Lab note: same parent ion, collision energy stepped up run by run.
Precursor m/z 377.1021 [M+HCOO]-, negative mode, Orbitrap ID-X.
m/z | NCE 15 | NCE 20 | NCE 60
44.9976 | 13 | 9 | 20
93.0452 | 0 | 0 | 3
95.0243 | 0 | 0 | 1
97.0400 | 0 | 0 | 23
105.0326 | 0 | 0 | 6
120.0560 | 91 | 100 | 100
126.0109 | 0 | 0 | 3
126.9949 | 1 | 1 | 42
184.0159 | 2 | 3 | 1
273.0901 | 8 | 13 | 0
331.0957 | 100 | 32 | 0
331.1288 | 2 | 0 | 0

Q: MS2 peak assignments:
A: 331.0957 C16H16ClN4O2-
Q: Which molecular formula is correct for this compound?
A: C16H17ClN4O2
Q: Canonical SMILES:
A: Cc1cc2n(CCNC(=O)COc3ccc(Cl)cc3)ccn2n1
